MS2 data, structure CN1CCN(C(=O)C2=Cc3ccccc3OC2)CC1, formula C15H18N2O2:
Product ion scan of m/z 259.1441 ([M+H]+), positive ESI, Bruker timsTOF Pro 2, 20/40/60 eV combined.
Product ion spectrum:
m/z  Height  label
77.039  15  C6H5+
89.039  6  C7H5+
103.055  9  C8H7+
115.055  50  C9H7+
131.050  27  C9H7O+
159.044  100  C10H7O2+
259.145  6  C15H19N2O2+
